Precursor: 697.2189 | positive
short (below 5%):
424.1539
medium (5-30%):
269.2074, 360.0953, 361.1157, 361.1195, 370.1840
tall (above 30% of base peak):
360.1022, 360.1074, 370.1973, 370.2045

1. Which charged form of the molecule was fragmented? [2M+Na]+
2. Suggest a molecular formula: C15H14F3N5O
3. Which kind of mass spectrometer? Bruker timsTOF Pro 2
4. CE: 40 eV
5. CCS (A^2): 278.8
